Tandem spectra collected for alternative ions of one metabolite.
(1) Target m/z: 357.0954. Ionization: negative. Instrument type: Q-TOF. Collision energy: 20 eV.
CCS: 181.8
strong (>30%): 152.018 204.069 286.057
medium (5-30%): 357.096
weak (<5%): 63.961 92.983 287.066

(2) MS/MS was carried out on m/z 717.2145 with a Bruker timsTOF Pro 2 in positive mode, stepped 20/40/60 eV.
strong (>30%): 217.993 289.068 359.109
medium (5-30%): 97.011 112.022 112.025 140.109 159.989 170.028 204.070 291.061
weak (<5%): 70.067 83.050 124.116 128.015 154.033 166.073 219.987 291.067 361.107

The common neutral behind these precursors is 358.1027 from 357.0954 as [M-H]-; 358.1036 from 717.2145 as [2M+H]+.
1. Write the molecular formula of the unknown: C15H22N2O4S2
2. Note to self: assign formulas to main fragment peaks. from the [2M+H]+ precursor, 359.109 C15H23N2O4S2+, 289.068 C11H17N2O3S2+, 170.028 C7H8NO2S+, 112.022 C5H6NS+, 97.011 C5H5S+
3. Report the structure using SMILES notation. CC(=O)NCc1ccc(S(=O)(=O)N(CC2CCOC2)C2CC2)s1
